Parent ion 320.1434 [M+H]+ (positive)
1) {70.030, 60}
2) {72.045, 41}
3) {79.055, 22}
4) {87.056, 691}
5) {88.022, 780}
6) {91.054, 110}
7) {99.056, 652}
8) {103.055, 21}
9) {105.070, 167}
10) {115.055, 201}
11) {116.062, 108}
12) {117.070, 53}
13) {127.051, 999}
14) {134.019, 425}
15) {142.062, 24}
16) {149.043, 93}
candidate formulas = C16H21N3O2S (+2.1 ppm), C15H23ClFNO3 (+3.4 ppm), C13H19F2N3O4 (+5.5 ppm), C11H21F4N3OS (+6.2 ppm); 43 CHNOPSFCl formulas within 10 ppm
formula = C16H21N3O2S
smiles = CC1SCCN(CC(=O)N2CCNC2=O)C1c1ccccc1
instrument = Bruker timsTOF Pro 2
collision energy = 60 eV
ccs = 172.8
